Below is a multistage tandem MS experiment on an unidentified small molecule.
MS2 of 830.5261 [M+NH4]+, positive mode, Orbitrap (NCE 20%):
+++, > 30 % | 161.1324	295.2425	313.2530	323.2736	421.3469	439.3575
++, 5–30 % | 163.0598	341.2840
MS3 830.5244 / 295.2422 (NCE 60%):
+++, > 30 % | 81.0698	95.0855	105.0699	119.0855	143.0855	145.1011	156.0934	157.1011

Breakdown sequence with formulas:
C43H76NO14+, minus C21H45NO14 gives C22H31+
Question: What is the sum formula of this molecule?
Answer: C43H72O14
Question: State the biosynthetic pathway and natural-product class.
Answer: Terpenoids; Triterpenoids; Cucurbitane triterpenoids
Question: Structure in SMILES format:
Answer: COC1C=C2C(CCC(OC3OC(CO)C(O)C(O)C3O)C2(C)C)C2(C)CCC3(C)C(C(C)C(O)C(C=C(C)C)OC4OC(CO)C(O)C(O)C4O)CCC3(C)C12
Question: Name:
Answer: Karaviloside V
Question: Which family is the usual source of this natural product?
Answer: Cucurbitaceae
